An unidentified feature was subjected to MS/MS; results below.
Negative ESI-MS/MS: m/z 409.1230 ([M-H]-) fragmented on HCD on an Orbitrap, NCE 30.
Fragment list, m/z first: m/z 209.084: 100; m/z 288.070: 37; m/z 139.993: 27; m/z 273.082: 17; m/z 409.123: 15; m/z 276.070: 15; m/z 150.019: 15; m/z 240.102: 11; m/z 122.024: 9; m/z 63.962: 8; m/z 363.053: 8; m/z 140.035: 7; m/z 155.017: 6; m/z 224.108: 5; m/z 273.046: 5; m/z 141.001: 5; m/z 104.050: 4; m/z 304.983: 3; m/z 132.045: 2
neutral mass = 410.1300
formula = C22H22N2O4S
smiles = COc1ccccc1N(C)S(=O)(=O)c1ccc(C(=O)NCc2ccccc2)cc1
